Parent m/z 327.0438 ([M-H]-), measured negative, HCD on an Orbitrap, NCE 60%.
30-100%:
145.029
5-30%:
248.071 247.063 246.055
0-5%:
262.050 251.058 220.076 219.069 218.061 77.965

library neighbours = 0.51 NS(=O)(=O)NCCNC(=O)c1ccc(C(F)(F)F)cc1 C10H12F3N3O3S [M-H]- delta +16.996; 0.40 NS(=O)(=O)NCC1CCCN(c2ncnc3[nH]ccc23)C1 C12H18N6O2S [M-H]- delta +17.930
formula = C16H12N2O4S
class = Naphthalenes / Naphthoquinones
groups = ketone, aniline nitrogen, sulfonamide, benzene ring
smiles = NS(=O)(=O)c1ccc(NC2=CC(=O)c3ccccc3C2=O)cc1
